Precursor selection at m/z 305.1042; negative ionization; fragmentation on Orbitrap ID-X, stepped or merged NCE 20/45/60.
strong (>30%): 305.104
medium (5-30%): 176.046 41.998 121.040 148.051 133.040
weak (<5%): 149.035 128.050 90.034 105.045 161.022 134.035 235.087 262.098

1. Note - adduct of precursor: [M-H]-
2. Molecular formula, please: C17H14N4O2
3. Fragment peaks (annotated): 176.046 C8H6N3O2-; 148.051 C7H6N3O-; 133.040 C7H5N2O-; 121.040 C6H5N2O-; 41.998 CNO-
4. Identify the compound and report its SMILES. O=C(c1cncc2ccccc12)N1CCc2c(nc[nH]c2=O)C1
5. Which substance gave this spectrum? 7-(isoquinoline-4-carbonyl)-3H,4H,5H,6H,7H,8H-pyrido[3,4-d]pyrimidin-4-one
